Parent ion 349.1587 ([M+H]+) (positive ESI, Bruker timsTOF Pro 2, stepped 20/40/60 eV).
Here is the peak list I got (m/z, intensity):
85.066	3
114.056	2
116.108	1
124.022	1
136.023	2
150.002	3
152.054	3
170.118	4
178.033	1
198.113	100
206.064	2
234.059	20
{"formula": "C18H24N2O3S", "smiles": "c12ccccc1SCCN2C(=O)CCC(=O)N(C)CC1CCCO1", "name": "4-(3,4-dihydro-2H-1,4-benzothiazin-4-yl)-N-methyl-4-oxo-N-[(oxolan-2-yl)methyl]butanamide"}
